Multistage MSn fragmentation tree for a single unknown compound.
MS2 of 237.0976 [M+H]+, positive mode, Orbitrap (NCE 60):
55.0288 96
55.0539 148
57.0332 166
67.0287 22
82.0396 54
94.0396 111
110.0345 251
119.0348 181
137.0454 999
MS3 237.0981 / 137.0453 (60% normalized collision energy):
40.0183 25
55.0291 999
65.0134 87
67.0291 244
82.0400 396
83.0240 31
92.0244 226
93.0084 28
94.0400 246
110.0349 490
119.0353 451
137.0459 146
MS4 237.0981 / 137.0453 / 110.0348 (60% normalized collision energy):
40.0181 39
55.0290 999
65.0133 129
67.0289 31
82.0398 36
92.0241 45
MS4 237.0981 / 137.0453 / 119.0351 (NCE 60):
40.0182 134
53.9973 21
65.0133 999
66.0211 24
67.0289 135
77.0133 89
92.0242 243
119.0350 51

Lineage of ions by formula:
C10H13N4O3+, minus C5H8O2 gives C5H5N4O+, minus CHN gives C4H4N3O+
C10H13N4O3+, minus C5H8O2 gives C5H5N4O+, minus H2O gives C5H3N4+
Neutral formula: C10H12N4O3
Identify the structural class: Purine nucleosides / Purine 2,3-dideoxyribonucleosides
Translate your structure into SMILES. C1(CO)CCC(n2cnc3c(=O)nc[nH]c32)O1
Common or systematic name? didanosine
